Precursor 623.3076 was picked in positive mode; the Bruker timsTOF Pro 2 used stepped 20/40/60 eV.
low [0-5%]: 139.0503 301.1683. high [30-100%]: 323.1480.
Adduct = [2M+Na]+
Neutral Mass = 300.1586
Formula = C16H20N4O2
Smiles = CC(OCC1CC1)C(=O)Nc1cccc(-c2nncn2C)c1
